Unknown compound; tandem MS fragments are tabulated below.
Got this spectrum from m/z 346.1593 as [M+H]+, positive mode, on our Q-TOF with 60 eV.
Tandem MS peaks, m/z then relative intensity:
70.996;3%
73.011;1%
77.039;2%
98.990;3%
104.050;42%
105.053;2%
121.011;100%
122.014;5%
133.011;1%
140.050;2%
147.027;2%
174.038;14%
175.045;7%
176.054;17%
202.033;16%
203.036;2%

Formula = C18H23N3O2S
Smiles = CNC(=O)C(CC(C)C)NC(=O)c1sc(-c2ccccc2)nc1C
